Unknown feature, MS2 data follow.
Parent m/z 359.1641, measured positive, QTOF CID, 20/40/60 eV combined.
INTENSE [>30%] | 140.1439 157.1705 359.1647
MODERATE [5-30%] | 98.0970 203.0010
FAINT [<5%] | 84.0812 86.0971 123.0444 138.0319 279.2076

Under [M+H]+, neutral M equals 359.1641 - 1.0073 = 358.1568 Da.
Taking C16H26N2O5S from the 75 candidates at 10 ppm (+1.6 ppm error, RDBE 5).
Here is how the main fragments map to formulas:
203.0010 C7H7O5S+, loss of C9H20N2
157.1705 C9H21N2+, loss of C7H6O5S
140.1439 C9H18N+, loss of C7H9NO5S
98.0970 C6H12N+, loss of C10H15NO5S
For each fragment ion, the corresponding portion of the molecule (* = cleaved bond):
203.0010 *S(=O)(=O)c1c(C)oc(C)c1C(=O)O
157.1705 *NC1CCN(CCCC)CC1
140.1439 *C1CCN(CCCC)CC1
This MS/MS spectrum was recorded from C(CC)CN1CCC(NS(=O)(=O)c2c(C)oc(C)c2C(=O)O)CC1, which has the formula C16H26N2O5S.
